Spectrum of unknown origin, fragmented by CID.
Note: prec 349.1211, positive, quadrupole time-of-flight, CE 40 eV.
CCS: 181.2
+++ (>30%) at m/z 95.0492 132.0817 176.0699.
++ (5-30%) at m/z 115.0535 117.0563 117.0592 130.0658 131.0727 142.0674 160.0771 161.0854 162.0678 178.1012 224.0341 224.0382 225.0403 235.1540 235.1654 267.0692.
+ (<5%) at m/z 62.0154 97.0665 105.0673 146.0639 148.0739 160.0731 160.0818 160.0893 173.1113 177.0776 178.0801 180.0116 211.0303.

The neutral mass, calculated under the [M+H]+ assumption, is 349.1211 - 1.0073 = 348.1138 Da.
Taking C17H20N2O4S from the 94 candidates at 10 ppm (-1.6 ppm error, RDBE 9).
Main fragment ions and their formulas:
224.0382 C10H10NO3S+, loss of C7H11NO
148.0739 C9H10NO+, loss of C8H11NO3S
146.0639 C6H12NOS+, loss of C11H9NO3
132.0817 C9H10N+, loss of C8H11NO4S
131.0727 C9H9N+, loss of C8H12NO4S
130.0658 C9H8N+, loss of C8H13NO4S
115.0535 C9H7+, loss of C8H14N2O4S
95.0492 C6H7O+, loss of C11H14N2O3S
62.0154 C5H2+, loss of C12H19N2O4S
In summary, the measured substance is Cc1occc1CN(C)S(=O)(=O)c1ccc2c(c1)C(C)(C)C(=O)N2, of composition C17H20N2O4S.
